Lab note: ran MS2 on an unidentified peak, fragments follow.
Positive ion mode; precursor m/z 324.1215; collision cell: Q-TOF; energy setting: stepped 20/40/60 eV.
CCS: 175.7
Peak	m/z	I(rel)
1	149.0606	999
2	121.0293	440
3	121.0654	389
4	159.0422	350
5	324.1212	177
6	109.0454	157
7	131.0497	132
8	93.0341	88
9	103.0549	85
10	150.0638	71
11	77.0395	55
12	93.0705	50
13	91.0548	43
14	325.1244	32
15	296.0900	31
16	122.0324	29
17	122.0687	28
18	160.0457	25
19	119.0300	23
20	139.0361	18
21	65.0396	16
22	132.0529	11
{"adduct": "[M+H]+", "formula": "C17H16F3NO2", "rdbe": "9", "smiles": "CCOc1ccccc1C(=O)NCc1ccc(C(F)(F)F)cc1"}
